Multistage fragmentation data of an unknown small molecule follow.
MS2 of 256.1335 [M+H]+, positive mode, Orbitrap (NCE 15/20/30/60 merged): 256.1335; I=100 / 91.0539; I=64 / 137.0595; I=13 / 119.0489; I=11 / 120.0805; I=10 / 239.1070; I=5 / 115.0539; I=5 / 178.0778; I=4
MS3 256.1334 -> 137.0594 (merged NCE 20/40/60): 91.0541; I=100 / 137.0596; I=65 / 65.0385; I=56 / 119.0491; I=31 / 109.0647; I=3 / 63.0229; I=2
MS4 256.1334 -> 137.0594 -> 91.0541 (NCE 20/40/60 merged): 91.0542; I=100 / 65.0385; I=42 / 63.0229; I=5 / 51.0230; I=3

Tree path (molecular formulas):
C16H18NO2+ -(C8H9N)-> C8H9O2+ -(CH2O2)-> C7H7+
1. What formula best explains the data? C16H17NO2
2. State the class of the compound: Organoheterocyclic compounds > Benzazepines
3. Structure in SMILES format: Oc1cc2c(cc1O)C(c1ccccc1)CNCC2
